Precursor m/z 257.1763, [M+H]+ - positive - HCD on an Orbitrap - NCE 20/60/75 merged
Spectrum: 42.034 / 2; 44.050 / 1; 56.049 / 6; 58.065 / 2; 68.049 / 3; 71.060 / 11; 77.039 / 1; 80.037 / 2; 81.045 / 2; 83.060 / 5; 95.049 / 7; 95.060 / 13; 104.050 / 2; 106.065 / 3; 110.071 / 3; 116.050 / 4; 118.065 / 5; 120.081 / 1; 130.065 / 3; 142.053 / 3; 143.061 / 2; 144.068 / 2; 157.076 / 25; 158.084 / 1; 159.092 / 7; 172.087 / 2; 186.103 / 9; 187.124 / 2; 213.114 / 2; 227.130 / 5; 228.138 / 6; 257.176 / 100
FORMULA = C15H20N4
SMILES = c1ccccc1N(CC)c1cc(=NC)n(C)c(C)n1
